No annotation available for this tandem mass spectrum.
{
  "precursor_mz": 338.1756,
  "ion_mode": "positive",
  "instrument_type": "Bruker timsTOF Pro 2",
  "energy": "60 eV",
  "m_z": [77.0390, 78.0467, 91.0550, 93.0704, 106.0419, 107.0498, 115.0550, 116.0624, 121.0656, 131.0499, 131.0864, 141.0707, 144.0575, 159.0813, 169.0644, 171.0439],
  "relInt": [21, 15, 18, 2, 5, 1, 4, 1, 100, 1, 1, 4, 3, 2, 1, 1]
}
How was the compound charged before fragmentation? [M+H]+. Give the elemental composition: C21H23NO3. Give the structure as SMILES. COc1ccc(CN(C)C(=O)C2CC23CCOc2ccccc23)cc1. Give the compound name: (3'R,4S)-N-[(4-methoxyphenyl)methyl]-N-methyl-2,3-dihydrospiro[1-benzopyran-4,1'-cyclopropane]-3'-carboxamide.
